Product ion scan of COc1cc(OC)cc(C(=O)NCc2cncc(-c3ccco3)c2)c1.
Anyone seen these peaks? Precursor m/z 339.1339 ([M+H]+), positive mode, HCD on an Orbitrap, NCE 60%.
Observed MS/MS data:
mz_array: [95.0488,103.0539,122.0359,124.0516,125.0594,130.0649,137.0595,151.0388,155.0700,158.0598,165.0545,173.0710]
intensity_array: [12.2,13.3,43.7,19.1,15.2,21.7,18.8,14.4,100.0,40.2,99.0,18.0]
ion: ["C6H7O+",null,"C7H6O2+","C7H8O2+","C7H9O2+","C9H8N+","C8H9O2+","C8H7O3+",null,"C10H8NO+","C9H9O3+","C10H9N2O+"]
